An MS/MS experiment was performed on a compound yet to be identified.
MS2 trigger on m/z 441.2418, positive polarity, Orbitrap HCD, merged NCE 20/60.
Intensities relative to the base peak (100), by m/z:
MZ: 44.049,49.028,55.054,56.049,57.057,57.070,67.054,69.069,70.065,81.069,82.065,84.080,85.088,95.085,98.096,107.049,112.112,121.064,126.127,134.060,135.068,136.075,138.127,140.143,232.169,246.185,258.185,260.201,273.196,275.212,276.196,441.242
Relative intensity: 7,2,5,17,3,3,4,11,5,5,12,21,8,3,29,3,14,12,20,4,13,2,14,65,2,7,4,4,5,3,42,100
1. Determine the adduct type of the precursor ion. [M+H]+
2. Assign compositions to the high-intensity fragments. 276.196 C17H26NO2+; 140.143 C9H18N+; 138.127 C9H16N+; 126.127 C8H16N+; 112.112 C7H14N+; 98.096 C6H12N+; 84.080 C5H10N+; 56.049 C3H6N+
3. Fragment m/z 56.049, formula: C3H6N+
4. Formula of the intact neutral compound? C22H36N2O5S
5. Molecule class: Organic acids and derivatives > Carboxylic acids and derivatives > Amino acids, peptides, and analogues
6. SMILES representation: CCCCS(=O)(=O)NC(Cc1ccc(OCCCCC2CCNCC2)cc1)C(=O)O
7. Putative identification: tirofiban
